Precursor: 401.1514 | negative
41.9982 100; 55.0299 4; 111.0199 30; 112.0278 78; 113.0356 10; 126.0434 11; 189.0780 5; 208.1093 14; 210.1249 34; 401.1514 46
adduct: [M-H]-
formula: C19H23ClN6O2
smiles: Cn1c(CN2CCC(C3(C)NC(=O)NC3=O)CC2)nnc1-c1ccc(Cl)cc1
instrument: Orbitrap ID-X
collision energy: NCE 45
